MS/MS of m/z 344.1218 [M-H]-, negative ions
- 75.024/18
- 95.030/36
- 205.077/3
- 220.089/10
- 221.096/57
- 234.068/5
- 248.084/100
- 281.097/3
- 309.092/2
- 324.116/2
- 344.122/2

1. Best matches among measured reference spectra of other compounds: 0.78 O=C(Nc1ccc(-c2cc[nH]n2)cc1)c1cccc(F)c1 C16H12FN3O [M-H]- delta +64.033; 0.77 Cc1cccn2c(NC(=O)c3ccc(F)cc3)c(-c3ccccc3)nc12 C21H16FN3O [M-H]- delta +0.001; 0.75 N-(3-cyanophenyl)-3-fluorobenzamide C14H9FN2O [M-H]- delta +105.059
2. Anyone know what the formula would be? C21H16FN3O
3. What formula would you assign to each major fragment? 248.084 C15H10N3O-, 234.068 C14H8N3O-, 220.089 C14H10N3-, 205.077 C14H9N2-, 95.030 C6H4F-, 75.024 C6H3-
4. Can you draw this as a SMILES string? Cc1cc(-c2nc3ccccc3[nH]2)ccc1NC(=O)c1ccccc1F
5. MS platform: Orbitrap ID-X
6. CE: 60% (normalized)
